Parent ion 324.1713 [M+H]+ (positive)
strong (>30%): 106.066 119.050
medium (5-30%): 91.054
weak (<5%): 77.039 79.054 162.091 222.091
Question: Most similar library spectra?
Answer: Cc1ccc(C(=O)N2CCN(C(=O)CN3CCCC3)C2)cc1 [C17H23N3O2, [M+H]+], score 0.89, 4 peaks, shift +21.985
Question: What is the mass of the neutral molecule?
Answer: 323.1634
Question: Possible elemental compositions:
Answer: C19H21N3O2 (+2.0 ppm), C9H19F2N9O2 (+3.2 ppm), C11H25N5O4S (+4.0 ppm), C12H26FN5S2 (+8.2 ppm); 28 CHNOPSFCl formulas within 10 ppm
Question: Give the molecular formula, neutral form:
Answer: C19H21N3O2
Question: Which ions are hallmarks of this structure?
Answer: 91.054 = benzyl/tropylium
Question: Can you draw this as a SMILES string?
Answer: CN(C)C(=O)c1cccc(CN2CC(=O)Nc3ccccc3C2)c1
Question: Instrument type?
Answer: Bruker timsTOF Pro 2
Question: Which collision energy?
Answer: 40 eV
Question: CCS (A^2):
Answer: 172.7
